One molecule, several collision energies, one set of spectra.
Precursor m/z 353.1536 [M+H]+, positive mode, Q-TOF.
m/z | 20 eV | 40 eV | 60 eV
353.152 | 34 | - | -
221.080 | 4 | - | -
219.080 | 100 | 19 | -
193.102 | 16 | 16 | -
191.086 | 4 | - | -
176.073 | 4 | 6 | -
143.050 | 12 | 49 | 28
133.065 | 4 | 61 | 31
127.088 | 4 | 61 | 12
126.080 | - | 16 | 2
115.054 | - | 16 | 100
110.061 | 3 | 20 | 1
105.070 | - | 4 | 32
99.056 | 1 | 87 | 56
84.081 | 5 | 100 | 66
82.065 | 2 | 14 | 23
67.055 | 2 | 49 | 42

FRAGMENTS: 143.050 C10H7O+, 133.065 C9H9O+, 127.088 C6H11N2O+, 126.080 C6H10N2O+, 115.054 C9H7+, 110.061 C6H8NO+, 105.070 C8H9+, 84.081 C5H10N+
FORMULA: C17H24N2O4S
SMILES: CCS(=O)(=O)NC1CCN(C(=O)C2(O)Cc3ccccc3C2)CC1
